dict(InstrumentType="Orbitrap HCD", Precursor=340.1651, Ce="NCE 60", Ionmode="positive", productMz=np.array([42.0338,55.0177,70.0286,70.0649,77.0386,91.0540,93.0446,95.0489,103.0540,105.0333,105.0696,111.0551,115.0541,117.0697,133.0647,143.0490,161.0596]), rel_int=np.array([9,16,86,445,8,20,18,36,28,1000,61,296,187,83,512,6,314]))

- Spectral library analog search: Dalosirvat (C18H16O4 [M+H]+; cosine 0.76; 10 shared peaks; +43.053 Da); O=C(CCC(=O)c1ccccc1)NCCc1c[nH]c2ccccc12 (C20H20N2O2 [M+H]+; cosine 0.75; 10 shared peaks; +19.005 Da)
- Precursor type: [M+H]+
- exact_mass_neutral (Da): 339.1583
- Formula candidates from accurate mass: C19H21N3O3 (-1.4 ppm), C12H18FN9O2 (+3.2 ppm), C12H27ClN5O2P (-3.7 ppm), C19H24ClF2N (+3.8 ppm); 23 CHNOPSFCl formulas within 5 ppm
- From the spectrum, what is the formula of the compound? C19H21N3O3
- Top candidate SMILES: Cc1nccc(OC2CCN(C(=O)CCC(=O)c3ccccc3)C2)n1
